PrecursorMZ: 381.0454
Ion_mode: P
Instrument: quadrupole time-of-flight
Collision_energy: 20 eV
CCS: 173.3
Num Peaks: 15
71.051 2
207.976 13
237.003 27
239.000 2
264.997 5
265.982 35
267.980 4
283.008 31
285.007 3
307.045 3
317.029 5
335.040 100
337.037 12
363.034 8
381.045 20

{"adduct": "[M+H]+", "neutral_losses": "H2O (water) to 363.034, CH2O2 (formic acid (or H2O + CO)) to 335.040", "formula": "C16H17BrN2O4", "smiles": "O=C(O)C(Cc1c[nH]c2ccc(Br)cc12)NC(=O)C1CCCO1", "name": "3-(5-bromo-1H-indol-3-yl)-2-[(oxolan-2-yl)formamido]propanoic acid"}
